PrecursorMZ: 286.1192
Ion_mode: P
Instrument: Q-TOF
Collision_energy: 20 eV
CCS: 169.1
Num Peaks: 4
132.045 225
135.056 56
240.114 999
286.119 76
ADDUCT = [M+H]+
CANDIDATE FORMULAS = C15H15N3O3 (+2.0 ppm), C10H15F4N3O2 (+6.6 ppm), C10H24ClN3S2 (+6.7 ppm); 29 CHNOPSFCl formulas within 10 ppm
FORMULA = C15H15N3O3
NEUTRAL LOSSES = CH2O2 (formic acid (or H2O + CO)) to 240.114
SMILES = c1(CC(=O)O)cccc(NC(=O)c2cnn(C3CC3)c2)c1
